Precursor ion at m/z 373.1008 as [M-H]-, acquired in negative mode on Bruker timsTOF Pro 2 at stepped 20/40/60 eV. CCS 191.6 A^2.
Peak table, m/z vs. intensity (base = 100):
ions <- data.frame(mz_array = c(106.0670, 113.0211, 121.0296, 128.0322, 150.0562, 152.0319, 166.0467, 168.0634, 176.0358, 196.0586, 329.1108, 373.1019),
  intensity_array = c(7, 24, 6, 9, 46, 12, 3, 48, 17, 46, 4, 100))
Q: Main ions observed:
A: 196.0586 C10H8F2NO-; 176.0358 C9H6NO3-; 168.0634 C9H8F2N-; 152.0319 C8H4F2N-; 150.0562 C8H8NO2-; 128.0322 C6H4F2N-; 121.0296 C7H5O2-; 113.0211 C6H3F2-
Q: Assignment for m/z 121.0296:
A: C7H5O2-
Q: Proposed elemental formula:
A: C19H16F2N2O4
Q: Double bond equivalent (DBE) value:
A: 12
Q: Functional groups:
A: carboxylic acid, amide, lactam, benzene ring, aryl fluoride
Q: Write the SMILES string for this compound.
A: O=C(O)c1ccc(CNC(=O)C2CCN(c3ccc(F)c(F)c3)C2=O)cc1
